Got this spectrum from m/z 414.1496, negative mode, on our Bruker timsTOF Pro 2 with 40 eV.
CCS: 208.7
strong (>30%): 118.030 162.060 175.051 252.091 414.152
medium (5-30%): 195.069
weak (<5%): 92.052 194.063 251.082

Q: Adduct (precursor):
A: [M-H]-
Q: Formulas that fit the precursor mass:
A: C21H25N3O4S (+0.7 ppm), C10H26Cl2F3N9O (-5.0 ppm), C14H25F3N5O4P (-6.6 ppm), C17H27ClN5O3P (+6.9 ppm); 143 CHNOPSFCl formulas within 10 ppm
Q: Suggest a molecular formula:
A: C21H25N3O4S
Q: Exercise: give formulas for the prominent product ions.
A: 252.091 C15H12N2O2-, 175.051 C9H7N2O2-, 162.060 C6H12NO2S-
Q: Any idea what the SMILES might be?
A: CNC(=O)c1ccc(NC(=O)c2cccc(S(=O)(=O)N3CCCCCC3)c2)cc1
